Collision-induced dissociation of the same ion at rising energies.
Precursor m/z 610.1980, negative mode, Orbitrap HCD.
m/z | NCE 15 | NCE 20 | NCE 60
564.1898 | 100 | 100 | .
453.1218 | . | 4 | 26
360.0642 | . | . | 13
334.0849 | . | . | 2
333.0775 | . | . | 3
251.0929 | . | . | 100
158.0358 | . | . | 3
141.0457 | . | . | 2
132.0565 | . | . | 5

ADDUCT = [M+HCOO]-
FRAGMENTS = 564.1898 C31H27ClN7O2-; 453.1218 C25H18ClN6O-
FORMULA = C31H28ClN7O2
SMILES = CN(C)CC=CC(=O)Nc1ccc(C(=O)Nc2cccc(Nc3ncc(Cl)c(-c4c[nH]c5ccccc45)n3)c2)cc1
NAME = THZ1
